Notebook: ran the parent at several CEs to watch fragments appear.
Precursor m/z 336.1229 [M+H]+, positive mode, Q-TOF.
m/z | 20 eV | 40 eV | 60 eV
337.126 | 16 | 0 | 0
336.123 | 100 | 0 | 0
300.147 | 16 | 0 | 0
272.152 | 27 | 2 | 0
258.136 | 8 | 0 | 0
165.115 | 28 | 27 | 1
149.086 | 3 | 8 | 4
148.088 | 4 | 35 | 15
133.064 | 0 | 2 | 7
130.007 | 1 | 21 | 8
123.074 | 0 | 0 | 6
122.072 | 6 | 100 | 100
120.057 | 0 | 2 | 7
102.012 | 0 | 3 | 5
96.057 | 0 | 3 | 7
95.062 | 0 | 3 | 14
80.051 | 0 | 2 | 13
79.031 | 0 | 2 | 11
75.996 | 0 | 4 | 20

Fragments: 300.147 C15H18N5O2+; 272.152 C14H18N5O+; 130.007 C5H5ClNO+; 95.062 C5H7N2+; 80.051 C5H6N+; 75.996 C2H3ClN+
Formula: C15H18ClN5O2
Smiles: Cc1noc(Cl)c1CCC(=O)N1CCN(c2ncccn2)CC1
Name: 3-(5-chloro-3-methyl-1,2-oxazol-4-yl)-1-[4-(pyrimidin-2-yl)piperazin-1-yl]propan-1-one
